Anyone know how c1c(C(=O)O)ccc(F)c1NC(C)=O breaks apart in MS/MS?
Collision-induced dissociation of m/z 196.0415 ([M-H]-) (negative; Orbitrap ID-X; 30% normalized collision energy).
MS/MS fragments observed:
110.0408 (42, C6H5FN-), 132.0452 (57, C8H6NO-), 152.0514 (100, C8H7FNO-), 176.0352 (3, C9H6NO3-)
